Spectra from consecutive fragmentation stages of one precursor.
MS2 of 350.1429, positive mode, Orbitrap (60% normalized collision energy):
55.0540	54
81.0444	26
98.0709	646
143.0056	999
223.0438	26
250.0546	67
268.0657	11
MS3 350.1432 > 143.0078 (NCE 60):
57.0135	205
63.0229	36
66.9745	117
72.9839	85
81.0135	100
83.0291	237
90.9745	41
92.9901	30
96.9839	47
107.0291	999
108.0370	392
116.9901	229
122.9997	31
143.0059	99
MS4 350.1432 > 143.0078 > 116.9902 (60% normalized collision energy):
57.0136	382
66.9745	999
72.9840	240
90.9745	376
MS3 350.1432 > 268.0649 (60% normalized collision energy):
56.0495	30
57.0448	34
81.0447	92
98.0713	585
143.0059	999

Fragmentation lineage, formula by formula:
C18H22ClFN3O+ -(C6H10)-> C12H12ClFN3O+
1. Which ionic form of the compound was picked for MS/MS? [M+H]+
2. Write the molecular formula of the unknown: C18H21ClFN3O
3. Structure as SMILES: Cc1cc(NC(=O)Cc2ccc(F)c(Cl)c2)n(C2CCCCC2)n1
